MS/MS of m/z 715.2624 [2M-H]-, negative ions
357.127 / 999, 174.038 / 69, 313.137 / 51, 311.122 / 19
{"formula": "C19H22N2O3S", "smiles": "Cc1nc(-c2ccsc2)ccc1C(=O)N1CCCC(CCC(=O)O)C1", "instrument": "Bruker timsTOF Pro 2", "collision_energy": "stepped 20/40/60 eV", "ccs": "258.0"}
